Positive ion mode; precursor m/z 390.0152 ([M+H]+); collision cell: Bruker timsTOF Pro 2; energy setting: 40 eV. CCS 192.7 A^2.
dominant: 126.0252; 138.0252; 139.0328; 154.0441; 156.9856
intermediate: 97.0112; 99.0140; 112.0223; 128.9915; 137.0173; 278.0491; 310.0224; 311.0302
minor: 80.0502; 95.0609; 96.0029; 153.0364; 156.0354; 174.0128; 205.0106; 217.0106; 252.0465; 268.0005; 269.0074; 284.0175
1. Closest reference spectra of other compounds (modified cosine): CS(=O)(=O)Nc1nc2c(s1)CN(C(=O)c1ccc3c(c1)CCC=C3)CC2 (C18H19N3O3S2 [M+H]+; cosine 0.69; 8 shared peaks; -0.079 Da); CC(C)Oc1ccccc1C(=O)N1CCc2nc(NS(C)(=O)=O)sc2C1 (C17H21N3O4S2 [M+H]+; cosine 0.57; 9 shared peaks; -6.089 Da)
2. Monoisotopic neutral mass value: 389.0071
3. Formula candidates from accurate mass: C14H13ClFN3O3S2 (+2.1 ppm), C9H13ClF4NO7P (+6.4 ppm), C14H4FN5O8 (+9.1 ppm), C12H6F3N5O5S (+9.6 ppm); 198 CHNOPSFCl formulas within 10 ppm
4. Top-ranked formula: C14H13ClFN3O3S2
5. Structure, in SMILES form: c12sc(NS(C)(=O)=O)nc1CCN(C(=O)c1ccc(F)c(Cl)c1)C2
